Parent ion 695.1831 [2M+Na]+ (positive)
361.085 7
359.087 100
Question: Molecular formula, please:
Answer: C16H20N2O2S2
Question: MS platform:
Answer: Bruker timsTOF Pro 2
Question: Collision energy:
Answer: 40 eV
Question: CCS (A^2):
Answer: 240.4
